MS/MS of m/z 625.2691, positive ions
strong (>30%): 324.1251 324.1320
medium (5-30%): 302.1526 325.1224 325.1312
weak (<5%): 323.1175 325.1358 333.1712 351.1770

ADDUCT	[2M+Na]+
FORMULA	C14H18F3N3O
INSTRUMENT	Bruker timsTOF Pro 2
COLLISION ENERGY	20 eV
CCS	243.5
